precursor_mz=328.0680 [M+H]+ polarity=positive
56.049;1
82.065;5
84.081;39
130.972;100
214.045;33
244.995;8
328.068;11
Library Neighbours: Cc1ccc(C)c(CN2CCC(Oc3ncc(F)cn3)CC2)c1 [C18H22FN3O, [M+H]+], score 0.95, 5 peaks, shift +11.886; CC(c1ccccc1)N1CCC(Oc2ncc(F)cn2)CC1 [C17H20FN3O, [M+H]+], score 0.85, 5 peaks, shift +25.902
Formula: C14H15ClFN3OS
Fragments: 214.045 C10H13ClNS+; 130.972 C5H4ClS+; 84.081 C5H10N+; 82.065 C5H8N+
Groups: tertiary amine, piperidine, thiophene, pyrimidine, aryl fluoride, aryl chloride
Smiles: Fc1cnc(OC2CCN(Cc3ccc(Cl)s3)CC2)nc1
Instrument: Orbitrap ID-X
Collision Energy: 20% (normalized)
